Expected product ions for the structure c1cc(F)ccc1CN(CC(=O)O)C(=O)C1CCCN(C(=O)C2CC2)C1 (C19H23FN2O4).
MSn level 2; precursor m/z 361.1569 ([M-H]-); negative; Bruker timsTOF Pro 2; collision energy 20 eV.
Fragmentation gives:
{(84.0453 2)(C4H6NO-) (133.0461 2) (136.0570 3)(C8H7FN-) (164.0521 4)(C9H7FNO-) (182.0623 11)(C9H9FNO2-) (208.1216 3)(C11H16N2O2-) (220.1148 11)(C13H15FNO-) (260.1462 7) (299.1568 3)(C18H20FN2O-) (317.1676 60)(C18H22FN2O2-) (361.1574 100)(C19H22FN2O4-)}
CCS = 187.5
